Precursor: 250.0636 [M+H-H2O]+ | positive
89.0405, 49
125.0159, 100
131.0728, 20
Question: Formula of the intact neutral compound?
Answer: C13H14ClNO3
Question: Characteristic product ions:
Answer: 125.0159 = chlorobenzyl
Question: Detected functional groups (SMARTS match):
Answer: carboxylic acid; amide; benzene ring; aryl chloride
Question: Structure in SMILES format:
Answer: O=C(Cc1cccc(Cl)c1)NC1CC(C(=O)O)C1
Question: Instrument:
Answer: Bruker timsTOF Pro 2
Question: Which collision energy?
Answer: 60 eV
Question: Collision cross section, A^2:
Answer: 156.9
